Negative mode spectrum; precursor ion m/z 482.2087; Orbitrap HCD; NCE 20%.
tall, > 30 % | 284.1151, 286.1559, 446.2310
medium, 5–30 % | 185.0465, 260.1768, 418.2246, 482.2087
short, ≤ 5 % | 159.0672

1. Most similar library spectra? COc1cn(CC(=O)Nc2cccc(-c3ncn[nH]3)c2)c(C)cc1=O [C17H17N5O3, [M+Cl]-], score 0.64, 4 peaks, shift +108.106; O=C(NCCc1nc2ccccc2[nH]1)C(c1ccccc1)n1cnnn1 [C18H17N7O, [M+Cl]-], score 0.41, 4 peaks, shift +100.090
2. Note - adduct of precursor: [M+Cl]-
3. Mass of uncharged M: 447.2383
4. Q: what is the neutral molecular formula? C24H29N7O2
5. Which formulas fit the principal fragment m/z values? 446.2310 C24H28N7O2-; 286.1559 C16H20N3O2-; 284.1151 C14H14N5O2-
6. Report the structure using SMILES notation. CCCC(NC(=O)Cc1ccc(-n2cnnn2)cc1)C(=O)Nc1cccc(N2CCCC2)c1
